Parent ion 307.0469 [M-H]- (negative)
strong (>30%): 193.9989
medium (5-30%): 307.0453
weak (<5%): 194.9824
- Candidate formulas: C12H12ClF3N2O2 (+0.8 ppm), C10H11F3N4O2S (-4.2 ppm), C10H16F4O2S2 (+4.5 ppm), C11H12N6OS2 (+9.0 ppm); 71 CHNOPSFCl formulas within 10 ppm
- Top-ranked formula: C12H12ClF3N2O2
- Determine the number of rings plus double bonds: 6
- What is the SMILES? c1cc(NC(=O)C2COCCN2)cc(C(F)(F)F)c1Cl
- Instrument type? Bruker timsTOF Pro 2
- Which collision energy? 40 eV
- Collision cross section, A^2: 172.8
